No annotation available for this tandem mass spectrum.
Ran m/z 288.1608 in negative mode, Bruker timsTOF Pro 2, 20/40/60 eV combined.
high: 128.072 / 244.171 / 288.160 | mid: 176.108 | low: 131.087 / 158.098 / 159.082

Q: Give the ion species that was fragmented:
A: [M-H]-
Q: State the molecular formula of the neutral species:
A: C17H23NO3
Q: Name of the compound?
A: 1-[3-(3,5-dimethylphenyl)propanoyl]piperidine-3-carboxylic acid
Q: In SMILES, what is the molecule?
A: Cc1cc(C)cc(CCC(=O)N2CCCC(C(=O)O)C2)c1
